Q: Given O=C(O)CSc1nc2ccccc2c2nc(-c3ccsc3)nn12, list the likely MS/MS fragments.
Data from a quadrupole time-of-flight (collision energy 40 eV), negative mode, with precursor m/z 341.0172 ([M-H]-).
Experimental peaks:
# s above 30% of base peak
251.0392 [C13H7N4S-] 267.0336
# m 5-30%
127.0284 146.9981 150.0341 156.0319 165.0478 222.0291 223.0339 236.0411 237.0480 241.0066 265.0591 267.0279 283.0060 283.0113 [C13H7N4S2-] 296.0215 [C14H8N4S2-] 297.0242
CCS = 247.6
